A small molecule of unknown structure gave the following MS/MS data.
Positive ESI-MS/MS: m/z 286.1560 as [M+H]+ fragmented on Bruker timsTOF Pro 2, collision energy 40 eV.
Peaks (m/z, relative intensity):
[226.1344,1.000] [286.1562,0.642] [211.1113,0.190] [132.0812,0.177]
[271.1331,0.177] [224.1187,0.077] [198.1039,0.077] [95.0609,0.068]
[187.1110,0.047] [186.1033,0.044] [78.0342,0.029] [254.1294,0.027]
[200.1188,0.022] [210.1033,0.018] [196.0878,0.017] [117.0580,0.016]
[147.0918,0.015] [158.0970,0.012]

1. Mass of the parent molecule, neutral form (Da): 285.1477
2. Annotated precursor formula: C16H20N3O2+
3. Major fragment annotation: 271.1331 C15H17N3O2+; 226.1344 C14H16N3+; 224.1187 C14H14N3+
4. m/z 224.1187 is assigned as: C14H14N3+
5. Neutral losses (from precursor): CH3 (a methyl radical) to 271.1331
6. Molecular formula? C16H19N3O2
7. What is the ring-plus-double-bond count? 9
8. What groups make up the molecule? ester; methoxy; benzene ring
9. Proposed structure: CCc1ccc(-c2nnc3n2CCC(C(=O)OC)C3)cc1
